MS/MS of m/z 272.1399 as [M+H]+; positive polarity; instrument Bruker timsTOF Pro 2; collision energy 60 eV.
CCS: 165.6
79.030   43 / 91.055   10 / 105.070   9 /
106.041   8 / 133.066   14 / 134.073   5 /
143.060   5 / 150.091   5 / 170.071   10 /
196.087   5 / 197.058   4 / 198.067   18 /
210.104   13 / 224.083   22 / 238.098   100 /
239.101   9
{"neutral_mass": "271.1321", "candidate_formulas": "C7H19ClFN7O (+1.0 ppm), C10H20F3N3S (-1.4 ppm), C15H17N3O2 (+2.0 ppm), C11H23ClFNO3 (-8.9 ppm); 18 CHNOPSFCl formulas within 10 ppm", "formula": "C15H17N3O2", "smiles": "CC(C)(C)c1ccc(O)c(NC(=O)c2cnccn2)c1", "name": "N-(5-tert-butyl-2-hydroxyphenyl)pyrazine-2-carboxamide"}
